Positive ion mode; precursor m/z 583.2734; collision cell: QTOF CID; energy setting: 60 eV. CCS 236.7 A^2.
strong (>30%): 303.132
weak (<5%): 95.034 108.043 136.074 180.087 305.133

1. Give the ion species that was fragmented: [2M+Na]+
2. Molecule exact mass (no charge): 280.1423
3. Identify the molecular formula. C14H20N2O4
4. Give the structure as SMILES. COc1cccc(OCC(=O)NCC(C)(C)C(N)=O)c1
